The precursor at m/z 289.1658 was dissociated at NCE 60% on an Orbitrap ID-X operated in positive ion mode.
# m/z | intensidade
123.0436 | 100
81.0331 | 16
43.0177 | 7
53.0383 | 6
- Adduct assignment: [M+H]+
- Formula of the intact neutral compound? C15H20N4O2
- Give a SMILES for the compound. Cc1cc(C(=O)N2CCN(c3nccn3C)CC2)c(C)o1
